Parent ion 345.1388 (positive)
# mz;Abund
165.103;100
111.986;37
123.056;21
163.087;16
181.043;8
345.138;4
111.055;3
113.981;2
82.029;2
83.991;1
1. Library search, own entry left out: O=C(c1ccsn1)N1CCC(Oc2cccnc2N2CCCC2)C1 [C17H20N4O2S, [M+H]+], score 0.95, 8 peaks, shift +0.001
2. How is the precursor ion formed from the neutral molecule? [M+H]+
3. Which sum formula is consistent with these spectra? C17H20N4O2S
4. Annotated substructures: amide; pyridine; pyrrolidine; thiazole
5. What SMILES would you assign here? O=C(c1cscn1)N1CCC(Oc2cccnc2N2CCCC2)C1
6. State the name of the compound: 2-(pyrrolidin-1-yl)-3-{[1-(1,3-thiazole-4-carbonyl)pyrrolidin-3-yl]oxy}pyridine
7. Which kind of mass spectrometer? Bruker timsTOF Pro 2
8. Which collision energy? 40 eV
9. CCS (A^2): 172.2
